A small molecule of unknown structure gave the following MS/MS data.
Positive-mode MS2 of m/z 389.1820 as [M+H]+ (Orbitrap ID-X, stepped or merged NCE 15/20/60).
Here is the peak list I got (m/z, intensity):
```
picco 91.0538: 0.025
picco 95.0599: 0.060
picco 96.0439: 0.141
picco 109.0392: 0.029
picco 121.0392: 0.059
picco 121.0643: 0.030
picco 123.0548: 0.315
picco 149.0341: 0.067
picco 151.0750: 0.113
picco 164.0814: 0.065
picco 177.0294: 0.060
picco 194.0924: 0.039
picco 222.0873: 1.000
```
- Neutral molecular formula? C19H24N4O5
- Which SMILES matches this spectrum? CCNC(=O)Nc1ccc(OCC(=O)NCc2cc(OC)cc(OC)c2)nc1
- Identify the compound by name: N-[(3,5-DIMETHOXYPHENYL)METHYL]-2-({5-[(ETHYLCARBAMOYL)AMINO]PYRIDIN-2-YL}OXY)ACETAMIDE
